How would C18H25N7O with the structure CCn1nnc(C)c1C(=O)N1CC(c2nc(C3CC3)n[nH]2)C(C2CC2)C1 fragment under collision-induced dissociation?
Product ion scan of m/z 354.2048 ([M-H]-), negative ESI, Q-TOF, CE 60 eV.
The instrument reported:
tall (> 30 %): 174.1034 [C10H12N3-] 134.0724 [C7H8N3-]
medium (5–30 %): 217.1463 [C12H17N4-] 215.1300 [C12H15N4-] 188.1198 [C11H14N3-] 186.1044 [C11H12N3-] 186.0913 185.0838 [C10H9N4-] 173.0827 [C9H9N4-] 172.0881 [C10H10N3-] 158.0732 [C9H8N3-] 147.0800 147.0670 [C7H7N4-] 121.0649 [C8H9O-] 108.0575 [C5H6N3-] 105.0458 [C6H5N2-]
Ion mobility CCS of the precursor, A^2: 200.1
